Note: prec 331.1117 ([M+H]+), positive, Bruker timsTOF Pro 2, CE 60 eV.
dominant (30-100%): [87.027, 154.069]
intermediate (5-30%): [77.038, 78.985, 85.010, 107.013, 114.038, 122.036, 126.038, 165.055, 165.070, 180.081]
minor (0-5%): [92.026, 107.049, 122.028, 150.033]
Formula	C17H18N2O3S
Smiles	CN(CC(=O)Nc1ccc2c(c1)Cc1ccccc1-2)S(C)(=O)=O
